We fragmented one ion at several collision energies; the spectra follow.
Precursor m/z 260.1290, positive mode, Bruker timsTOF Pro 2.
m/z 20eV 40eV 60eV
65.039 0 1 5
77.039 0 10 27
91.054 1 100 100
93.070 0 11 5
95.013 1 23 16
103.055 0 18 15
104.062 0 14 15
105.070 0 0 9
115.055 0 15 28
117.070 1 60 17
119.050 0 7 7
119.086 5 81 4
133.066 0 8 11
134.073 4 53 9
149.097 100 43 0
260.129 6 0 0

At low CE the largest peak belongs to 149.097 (C10H13O+); by high CE, 91.054 (C7H7+) is largest.
adduct: [M+H]+
fragments: 149.097 C10H13O+, 134.073 C9H10O+, 133.066 C9H9O+, 119.086 C9H11+, 117.070 C9H9+, 115.055 C9H7+, 104.062 C8H8+, 103.055 C8H7+
formula: C15H17NO3
smiles: N(CCc1cc(C)ccc1OC)C(=O)c1ccco1
name: N-[2-(2-methoxy-5-methylphenyl)ethyl]furan-2-carboxamide
